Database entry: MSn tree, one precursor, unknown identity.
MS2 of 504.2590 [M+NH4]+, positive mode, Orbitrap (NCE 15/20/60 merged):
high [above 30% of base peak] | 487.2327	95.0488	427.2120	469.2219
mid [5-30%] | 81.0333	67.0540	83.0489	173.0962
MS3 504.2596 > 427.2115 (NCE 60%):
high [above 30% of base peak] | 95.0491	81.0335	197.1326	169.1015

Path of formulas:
C27H38NO8+ -(C2H7NO2)-> C25H31O6+
1. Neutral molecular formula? C27H34O8
2. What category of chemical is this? Triterpenoids
3. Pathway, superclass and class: Terpenoids; Triterpenoids
4. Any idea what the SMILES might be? C=C1C2CCC3(C)C(c4ccoc4)OC(=O)CC13OC1CC(=O)C(C)(C)C(C(O)C(=O)OC)C12C
5. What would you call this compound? Methyl 6-hydroxyangolensate
